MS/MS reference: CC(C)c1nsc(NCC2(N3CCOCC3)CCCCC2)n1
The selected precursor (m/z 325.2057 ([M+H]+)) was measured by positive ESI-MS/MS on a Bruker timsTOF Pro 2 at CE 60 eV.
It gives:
ms2 = {
    156.0594: (28, "C6H10N3S+"),
    144.0597: (38, "C5H10N3S+"),
    102.0379: 100,
    100.0762: (10, "C5H10NO+"),
    95.0862: (86, "C7H11+"),
    93.0705: (35, "C7H9+"),
    91.0550: (19, "C7H7+"),
    88.0765: (31, "C4H10NO+"),
    77.0394: (19, "C6H5+"),
    75.0019: 32,
    70.0662: (11, "C4H8N+"),
    67.0551: (33, "C5H7+")
}
